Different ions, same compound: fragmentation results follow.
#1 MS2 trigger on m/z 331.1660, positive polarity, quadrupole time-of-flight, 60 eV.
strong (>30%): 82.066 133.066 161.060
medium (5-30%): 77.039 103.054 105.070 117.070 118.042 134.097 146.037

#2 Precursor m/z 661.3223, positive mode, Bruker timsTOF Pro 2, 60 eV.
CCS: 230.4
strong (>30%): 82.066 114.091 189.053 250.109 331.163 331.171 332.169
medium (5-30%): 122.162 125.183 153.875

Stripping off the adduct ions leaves 330.1587 from 331.1660 as [M+H]+, 330.1575 from 661.3223 as [2M+H]+.
Q: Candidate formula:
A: C18H22N2O4
Q: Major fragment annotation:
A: from the [M+H]+ precursor, 161.060 C10H9O2+; 146.037 C9H6O2+; 133.066 C9H9O+; 118.042 C8H6O+; 82.066 C5H8N+
Q: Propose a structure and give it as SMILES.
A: COc1ccc2c(CC(=O)N3CCOC4(CCNC4)C3)coc2c1
